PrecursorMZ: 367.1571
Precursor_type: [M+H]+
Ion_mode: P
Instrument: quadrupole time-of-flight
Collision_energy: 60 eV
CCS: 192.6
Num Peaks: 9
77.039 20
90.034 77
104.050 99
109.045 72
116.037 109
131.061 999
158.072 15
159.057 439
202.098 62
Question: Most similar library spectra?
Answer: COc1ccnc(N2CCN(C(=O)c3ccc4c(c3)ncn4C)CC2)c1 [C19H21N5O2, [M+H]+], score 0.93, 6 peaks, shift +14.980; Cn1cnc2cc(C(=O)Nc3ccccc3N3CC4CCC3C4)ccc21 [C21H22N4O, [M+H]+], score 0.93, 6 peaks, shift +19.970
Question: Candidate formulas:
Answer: C20H19FN4O2 (+1.7 ppm), C15H28ClN2O4P (+6.3 ppm), C15H22N6O3S (+6.6 ppm), C17H29ClFO3P (-7.8 ppm); 88 CHNOPSFCl formulas within 10 ppm
Question: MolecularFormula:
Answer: C20H19FN4O2
Question: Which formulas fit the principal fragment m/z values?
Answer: 131.061 C8H7N2+; 116.037 C7H4N2+; 109.045 C7H6F+; 104.050 C7H6N+
Question: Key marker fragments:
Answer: 109.045 = fluorobenzyl; 77.039 = phenyl
Question: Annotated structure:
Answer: C1CC(NC(=O)c2ccc3c(c2)ncn3C)C(=O)N1Cc1ccc(F)cc1
Question: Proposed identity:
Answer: N-{1-[(4-fluorophenyl)methyl]-2-oxopyrrolidin-3-yl}-1-methyl-1H-1,3-benzodiazole-5-carboxamide
